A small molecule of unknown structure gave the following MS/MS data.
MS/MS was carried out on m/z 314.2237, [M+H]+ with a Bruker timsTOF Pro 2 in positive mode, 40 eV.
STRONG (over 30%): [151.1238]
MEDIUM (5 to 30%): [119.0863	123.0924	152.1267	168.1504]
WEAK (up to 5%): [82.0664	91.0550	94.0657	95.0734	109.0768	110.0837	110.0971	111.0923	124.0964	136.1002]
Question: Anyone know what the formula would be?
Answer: C19H27N3O
Question: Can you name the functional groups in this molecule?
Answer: amide; benzene ring; pyrazole
Question: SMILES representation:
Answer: Cc1ccc(C)c(CC(=O)NC(C)Cc2c(C)nn(C)c2C)c1
